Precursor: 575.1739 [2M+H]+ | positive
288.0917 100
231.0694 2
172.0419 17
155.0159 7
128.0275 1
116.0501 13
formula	C13H13N5OS
precursor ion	C26H27N10O2S2+
rdbe	10
groups	amide, nitrile, thioether, benzene ring
smiles	Cc1nnc(SCc2ccc(C#N)cc2)n1CC(N)=O
instrument	Bruker timsTOF Pro 2
collision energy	20/40/60 eV combined
ccs	218.4
